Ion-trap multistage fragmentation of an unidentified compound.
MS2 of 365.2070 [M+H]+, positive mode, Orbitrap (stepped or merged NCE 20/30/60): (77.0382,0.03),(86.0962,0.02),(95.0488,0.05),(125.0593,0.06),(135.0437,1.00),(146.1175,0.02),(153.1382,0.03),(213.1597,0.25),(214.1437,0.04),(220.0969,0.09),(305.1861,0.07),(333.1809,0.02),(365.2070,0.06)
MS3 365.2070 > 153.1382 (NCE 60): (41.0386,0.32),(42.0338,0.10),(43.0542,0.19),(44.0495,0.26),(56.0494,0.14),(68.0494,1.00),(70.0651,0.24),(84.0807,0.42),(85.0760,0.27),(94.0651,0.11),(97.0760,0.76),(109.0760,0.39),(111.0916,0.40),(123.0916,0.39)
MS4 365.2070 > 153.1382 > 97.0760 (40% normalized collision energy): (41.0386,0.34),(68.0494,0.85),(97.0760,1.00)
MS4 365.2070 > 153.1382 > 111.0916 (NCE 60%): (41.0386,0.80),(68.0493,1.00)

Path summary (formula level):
C19H29N2O5+ -(C10H12O5)-> C9H17N2+ -(C4H8)-> C5H9N2+
C19H29N2O5+ -(C10H12O5)-> C9H17N2+ -(C3H6)-> C6H11N2+
Question: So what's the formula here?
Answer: C19H28N2O5
Question: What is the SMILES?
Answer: COC(=O)C(CC(C)C)NC(=O)CCCNC(=O)c1ccc(OC)cc1
